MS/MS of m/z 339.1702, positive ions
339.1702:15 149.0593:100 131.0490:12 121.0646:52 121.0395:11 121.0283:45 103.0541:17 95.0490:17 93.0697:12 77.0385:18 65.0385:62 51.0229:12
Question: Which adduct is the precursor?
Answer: [M+H]+
Question: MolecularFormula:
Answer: C20H22N2O3
Question: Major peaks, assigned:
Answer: 149.0593 C9H9O2+, 121.0646 C8H9O+, 121.0283 C7H5O2+, 77.0385 C6H5+, 65.0385 C5H5+
Question: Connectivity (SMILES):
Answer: CCOc1ccccc1C(=O)Nc1ccc(C)c(N2CCCC2=O)c1
Question: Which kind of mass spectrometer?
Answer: Orbitrap ID-X, MSn scans merged into one pseudo-MS2
Question: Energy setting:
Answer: merged NCE 20/30/40/60
